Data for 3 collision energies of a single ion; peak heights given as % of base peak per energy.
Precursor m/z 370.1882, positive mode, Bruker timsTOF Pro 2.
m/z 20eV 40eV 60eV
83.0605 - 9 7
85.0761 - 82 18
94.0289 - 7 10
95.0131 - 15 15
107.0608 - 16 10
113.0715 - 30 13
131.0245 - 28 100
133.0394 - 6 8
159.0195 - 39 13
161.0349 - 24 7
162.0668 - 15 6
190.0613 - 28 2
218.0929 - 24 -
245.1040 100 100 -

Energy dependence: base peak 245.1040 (C12H13N4O2+) at low CE -> 131.0245 (C7H3N2O+) at high CE.
- Ionization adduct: [M+H]+
- What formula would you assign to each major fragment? 245.1040 C12H13N4O2+, 218.0929 C11H12N3O2+, 190.0613 C9H8N3O2+, 162.0668 C8H8N3O+, 161.0349 C8H5N2O2+, 159.0195 C8H3N2O2+, 131.0245 C7H3N2O+, 113.0715 C5H9N2O+
- Which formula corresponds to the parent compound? C19H23N5O3
- Structural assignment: CC1CCCC1NC(=O)N1CCN(c2oc(-c3ccco3)nc2C#N)CC1
- Compound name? 4-[4-cyano-2-(furan-2-yl)-1,3-oxazol-5-yl]-N-(2-methylcyclopentyl)piperazine-1-carboxamide
